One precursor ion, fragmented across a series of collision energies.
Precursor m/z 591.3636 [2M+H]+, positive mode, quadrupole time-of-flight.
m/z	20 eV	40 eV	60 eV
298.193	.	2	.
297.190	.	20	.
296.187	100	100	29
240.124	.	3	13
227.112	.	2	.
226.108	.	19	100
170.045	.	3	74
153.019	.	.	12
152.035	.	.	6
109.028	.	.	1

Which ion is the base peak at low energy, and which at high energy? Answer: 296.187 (C16H26NO4+) and 226.108 (C11H16NO4+), respectively.
Q: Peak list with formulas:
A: 296.187 C16H26NO4+, 240.124 C12H18NO4+, 226.108 C11H16NO4+, 170.045 C7H8NO4+, 153.019 C7H5O4+
Q: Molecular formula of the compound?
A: C16H25NO4
Q: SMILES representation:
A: Cc1cc(C(=O)N(CC(C)C)CC(C)(C)C)oc1C(=O)O
